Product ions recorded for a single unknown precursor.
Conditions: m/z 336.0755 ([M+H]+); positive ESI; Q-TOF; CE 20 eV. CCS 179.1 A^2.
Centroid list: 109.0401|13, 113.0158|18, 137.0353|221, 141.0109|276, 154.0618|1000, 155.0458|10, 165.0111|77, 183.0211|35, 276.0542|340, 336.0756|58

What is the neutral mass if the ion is [M+H]+? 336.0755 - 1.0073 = 335.0682 Da.
10 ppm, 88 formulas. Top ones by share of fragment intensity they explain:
C10H11F2N5O6 +1.4 ppm, 100%
C13H13N5O4S -1.8 ppm, 100%
C15H14ClN3O4 +2.8 ppm, 100%
Spectrum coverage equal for C15H14ClN3O4 and C10H11F2N5O6. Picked C15H14ClN3O4, +2.8 ppm, RDBE 10.
Fragment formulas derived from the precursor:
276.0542 C13H11ClN3O2+, loss of acetic acid (C2H4O2)
183.0211 C9H8ClO2+, loss of C6H7N3O2
165.0111 C9H6ClO+, loss of C6H9N3O3
154.0618 C6H8N3O2+, loss of C9H7ClO2
137.0353 C6H5N2O2+, loss of C9H10ClNO2
Explained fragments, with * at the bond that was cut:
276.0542 *C(NC(=O)c1ccc(OC)nn1)c1cccc(Cl)c1
183.0211 *C(CC(=O)O)c1cccc(Cl)c1
165.0111 *C(=O)CC(*)c1cccc(Cl)c1
154.0618 *NC(=O)c1ccc(OC)nn1
Note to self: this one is COc1ccc(C(=O)NC(CC(=O)O)c2cccc(Cl)c2)nn1, C15H14ClN3O4.
